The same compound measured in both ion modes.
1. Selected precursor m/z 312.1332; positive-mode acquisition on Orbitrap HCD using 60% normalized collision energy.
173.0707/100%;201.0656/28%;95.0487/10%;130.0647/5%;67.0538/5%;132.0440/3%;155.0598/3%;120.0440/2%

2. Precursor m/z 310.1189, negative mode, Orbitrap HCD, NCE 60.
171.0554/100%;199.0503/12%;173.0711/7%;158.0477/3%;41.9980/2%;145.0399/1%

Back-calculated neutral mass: 311.1259 from 312.1332 as [M+H]+, 311.1262 from 310.1189 as [M-H]-.
Based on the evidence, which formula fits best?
C17H17N3O3
Product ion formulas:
from the [M-H]- precursor, 199.0503 C11H7N2O2-, 173.0711 C10H9N2O-, 171.0554 C10H7N2O-
Resolved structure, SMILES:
O=C(CCc1nc(=O)c2ccccc2[nH]1)NCCc1ccco1
